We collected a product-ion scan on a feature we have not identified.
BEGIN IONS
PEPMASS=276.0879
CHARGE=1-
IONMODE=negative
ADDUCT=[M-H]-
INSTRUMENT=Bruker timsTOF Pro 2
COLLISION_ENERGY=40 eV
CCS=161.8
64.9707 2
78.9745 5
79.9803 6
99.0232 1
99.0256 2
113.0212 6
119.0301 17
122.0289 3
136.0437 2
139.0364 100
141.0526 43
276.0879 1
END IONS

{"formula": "C12H17F2NO2S", "rdbe": "4", "smiles": "CCCS(=O)(=O)NCC(C)c1ccc(F)c(F)c1"}
